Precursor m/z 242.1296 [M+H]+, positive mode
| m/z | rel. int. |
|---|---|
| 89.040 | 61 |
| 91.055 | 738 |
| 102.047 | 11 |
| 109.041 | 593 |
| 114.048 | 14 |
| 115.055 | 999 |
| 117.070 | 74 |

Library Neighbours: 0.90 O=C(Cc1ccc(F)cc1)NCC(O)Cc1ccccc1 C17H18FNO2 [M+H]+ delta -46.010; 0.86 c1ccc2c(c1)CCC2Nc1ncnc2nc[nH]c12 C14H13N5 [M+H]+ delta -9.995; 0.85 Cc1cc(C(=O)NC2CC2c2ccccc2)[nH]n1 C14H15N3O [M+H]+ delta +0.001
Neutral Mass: 241.1215
Candidate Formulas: C14H15N3O (+3.4 ppm), C12H20NO2P (-3.5 ppm), C10H21ClFNO2 (-9.0 ppm); 11 CHNOPSFCl formulas within 10 ppm
Formula: C14H15N3O
Fragments: 115.055 C9H7+, 109.041 C5H5N2O+, 91.055 C7H7+
Smiles: Cc1cc(C(=O)NCC2Cc3ccccc32)[nH]n1
Instrument: Bruker timsTOF Pro 2
Collision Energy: 60 eV
Ccs: 155.7
